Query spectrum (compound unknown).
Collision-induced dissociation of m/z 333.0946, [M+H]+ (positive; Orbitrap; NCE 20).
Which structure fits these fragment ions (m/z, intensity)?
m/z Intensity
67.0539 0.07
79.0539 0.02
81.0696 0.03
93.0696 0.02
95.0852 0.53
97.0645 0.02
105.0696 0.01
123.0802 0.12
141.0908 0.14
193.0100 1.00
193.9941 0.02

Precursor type [M+H]+; M(neutral) = 333.0946 - 1.0073 = 332.0873 Da.
Candidate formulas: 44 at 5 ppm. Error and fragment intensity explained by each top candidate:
C13H12N6O5 +1.2 ppm, 100%
C8H15F3N6O3S -1.6 ppm, 100%
C13H20N2O4S2 +2.6 ppm, 100%
Both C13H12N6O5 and C13H20N2O4S2 rationalize the MS/MS pattern to the same extent, and the correct formula is C13H20N2O4S2 (+2.6 ppm, RDBE 5).
Which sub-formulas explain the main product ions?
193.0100 C5H9N2O2S2+, loss of C8H12O2
141.0908 C8H13O2+, loss of C5H8N2O2S2
123.0802 C8H11O+, loss of C5H10N2O3S2
95.0852 C7H11+, loss of C6H10N2O4S2
67.0539 C5H7+, loss of C8H14N2O4S2
Parts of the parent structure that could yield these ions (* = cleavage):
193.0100 *NS(=O)(=O)c1nc(C)c(C)s1
141.0908 *C(=O)CCC1CCOCC1
Hence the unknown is Cc1nc(S(=O)(=O)NC(=O)CCC2CCOCC2)sc1C, corresponding to C13H20N2O4S2.
